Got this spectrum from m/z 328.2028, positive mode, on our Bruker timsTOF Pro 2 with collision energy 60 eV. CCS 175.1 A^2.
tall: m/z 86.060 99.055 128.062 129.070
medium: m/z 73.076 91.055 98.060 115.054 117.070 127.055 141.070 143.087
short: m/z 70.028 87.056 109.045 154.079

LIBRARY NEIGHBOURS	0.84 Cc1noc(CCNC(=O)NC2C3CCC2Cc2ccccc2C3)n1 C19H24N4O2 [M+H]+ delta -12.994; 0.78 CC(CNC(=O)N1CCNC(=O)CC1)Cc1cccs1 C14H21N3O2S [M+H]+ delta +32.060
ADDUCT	[M+H]+
NEUTRAL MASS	327.1947
FORMULA	C19H25N3O2
DIAGNOSTIC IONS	91.055 = benzyl/tropylium
SMILES	O=C1CCN(C(=O)NCC2CC23CCCc2ccccc23)CCN1
